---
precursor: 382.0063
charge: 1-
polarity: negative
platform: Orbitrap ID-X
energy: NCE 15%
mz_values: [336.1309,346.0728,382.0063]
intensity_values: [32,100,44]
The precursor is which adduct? [M+Cl]-
What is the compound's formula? C14H14BrN5O
